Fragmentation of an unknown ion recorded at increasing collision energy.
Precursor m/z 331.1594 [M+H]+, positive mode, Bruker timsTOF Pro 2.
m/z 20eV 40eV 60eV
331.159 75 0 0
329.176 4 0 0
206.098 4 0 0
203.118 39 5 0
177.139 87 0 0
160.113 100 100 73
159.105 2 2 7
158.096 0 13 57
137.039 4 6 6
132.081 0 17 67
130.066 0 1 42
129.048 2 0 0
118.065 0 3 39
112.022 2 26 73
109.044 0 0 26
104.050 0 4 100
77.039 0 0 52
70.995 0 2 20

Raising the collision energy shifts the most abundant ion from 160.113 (C11H14N+) to 104.050 (C7H6N+).
{"formula": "C17H22N4OS", "smiles": "c1ccccc1N1CCCC(NC(=O)NCc2cnc(C)s2)C1"}
